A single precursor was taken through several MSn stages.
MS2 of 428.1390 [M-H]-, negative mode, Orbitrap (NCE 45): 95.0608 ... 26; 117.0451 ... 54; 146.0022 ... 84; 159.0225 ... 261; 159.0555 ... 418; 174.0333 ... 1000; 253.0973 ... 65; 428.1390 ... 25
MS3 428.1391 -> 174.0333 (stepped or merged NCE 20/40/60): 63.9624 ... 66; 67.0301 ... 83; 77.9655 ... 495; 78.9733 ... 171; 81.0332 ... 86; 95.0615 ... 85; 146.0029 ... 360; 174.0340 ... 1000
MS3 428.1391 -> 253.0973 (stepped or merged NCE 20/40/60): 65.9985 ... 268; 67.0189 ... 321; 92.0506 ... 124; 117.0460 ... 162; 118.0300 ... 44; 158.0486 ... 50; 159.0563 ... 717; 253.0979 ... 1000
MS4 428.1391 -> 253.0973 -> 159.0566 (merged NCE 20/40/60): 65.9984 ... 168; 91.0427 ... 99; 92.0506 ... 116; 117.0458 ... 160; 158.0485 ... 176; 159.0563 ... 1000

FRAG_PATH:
C20H22N5O4S- -(C15H14N2O2)-> C5H8N3O2S-
Provide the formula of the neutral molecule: C20H23N5O4S. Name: 1-[(1-ETHYL-1H-IMIDAZOL-4-YL)SULFONYL]-N-[3-(1,2-OXAZOL-5-YL)PHENYL]PIPERIDINE-4-CARBOXAMIDE. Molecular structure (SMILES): CCn1cnc(S(=O)(=O)N2CCC(C(=O)Nc3cccc(-c4ccno4)c3)CC2)c1.
